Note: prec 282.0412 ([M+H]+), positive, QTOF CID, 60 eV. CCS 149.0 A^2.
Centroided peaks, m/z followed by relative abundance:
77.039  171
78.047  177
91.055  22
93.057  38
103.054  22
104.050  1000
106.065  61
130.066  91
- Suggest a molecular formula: C10H10F3NO3S
- Identified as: 1-(2-trifluoromethanesulfonylphenyl)azetidin-3-ol
- Deduced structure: O=S(=O)(c1ccccc1N1CC(O)C1)C(F)(F)F
